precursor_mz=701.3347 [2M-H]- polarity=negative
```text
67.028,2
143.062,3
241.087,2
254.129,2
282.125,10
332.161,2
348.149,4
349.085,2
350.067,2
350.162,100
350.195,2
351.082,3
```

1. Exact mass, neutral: 351.1695
2. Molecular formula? C19H21N5O2
3. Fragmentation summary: 350.162 C19H20N5O2-, 282.125 C16H16N3O2-, 143.062 C9H7N2-
4. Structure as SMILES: O=C(NC1CC(Cn2cccn2)CC1O)c1cccc(-c2ccn[nH]2)c1
5. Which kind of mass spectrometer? Bruker timsTOF Pro 2
6. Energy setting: stepped 20/40/60 eV
7. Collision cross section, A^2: 258.6
